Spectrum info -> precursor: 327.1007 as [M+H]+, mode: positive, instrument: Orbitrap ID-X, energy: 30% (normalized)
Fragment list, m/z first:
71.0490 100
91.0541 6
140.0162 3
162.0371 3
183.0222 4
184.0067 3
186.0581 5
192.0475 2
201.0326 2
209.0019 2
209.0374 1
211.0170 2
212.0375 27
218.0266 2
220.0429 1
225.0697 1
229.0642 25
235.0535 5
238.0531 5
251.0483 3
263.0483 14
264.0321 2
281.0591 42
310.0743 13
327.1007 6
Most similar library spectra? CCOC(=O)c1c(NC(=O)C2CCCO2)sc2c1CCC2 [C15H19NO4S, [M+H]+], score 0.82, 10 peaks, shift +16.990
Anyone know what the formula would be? C14H18N2O5S
NEUTRAL_LOSSES: H3N (ammonia) to 310.0743, C2H6O (ethanol) to 281.0591
Write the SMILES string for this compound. C1COC(C(=O)Nc2sc(C(=O)OCC)c(C)c2C(N)=O)C1
